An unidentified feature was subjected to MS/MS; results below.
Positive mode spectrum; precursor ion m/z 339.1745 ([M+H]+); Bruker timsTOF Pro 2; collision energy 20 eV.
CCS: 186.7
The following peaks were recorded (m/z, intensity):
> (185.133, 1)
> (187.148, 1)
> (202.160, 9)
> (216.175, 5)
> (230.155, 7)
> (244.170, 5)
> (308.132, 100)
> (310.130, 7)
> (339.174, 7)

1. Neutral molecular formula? C17H26N2O3S
2. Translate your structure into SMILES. C1CC(CCc2ccc(C)cc2)CCN1C(=O)CS(=O)(=O)NC
